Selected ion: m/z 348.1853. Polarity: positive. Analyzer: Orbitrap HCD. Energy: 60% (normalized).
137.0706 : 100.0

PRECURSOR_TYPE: [M+H]+. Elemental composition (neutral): C17H25N5OS. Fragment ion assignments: 137.0706 C7H9N2O+. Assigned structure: CCc1nc(CN2CCN(C(=O)c3c(C)nn(C)c3C)CC2)cs1.
